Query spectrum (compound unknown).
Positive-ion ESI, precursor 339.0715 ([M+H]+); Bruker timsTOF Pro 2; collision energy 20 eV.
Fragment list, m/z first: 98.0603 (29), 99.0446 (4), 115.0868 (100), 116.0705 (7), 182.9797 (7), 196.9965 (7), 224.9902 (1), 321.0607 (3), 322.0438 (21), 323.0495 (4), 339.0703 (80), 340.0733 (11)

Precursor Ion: C15H20BrN2O2+
Fragments: 322.0438 C15H17BrNO2+, 321.0607 C15H18BrN2O+, 196.9965 C9H10Br+, 182.9797 C8H8Br+, 115.0868 C5H11N2O+, 98.0603 C5H8NO+
Formula: C15H19BrN2O2
Rdbe: 7
Groups: amide; lactam; benzene ring; aryl bromide
Smiles: Cc1cc(CCC(=O)NC2CCC(=O)NC2)ccc1Br
